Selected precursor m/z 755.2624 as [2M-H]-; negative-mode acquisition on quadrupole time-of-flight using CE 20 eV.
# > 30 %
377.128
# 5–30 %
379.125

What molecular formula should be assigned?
C19H23ClN2O4
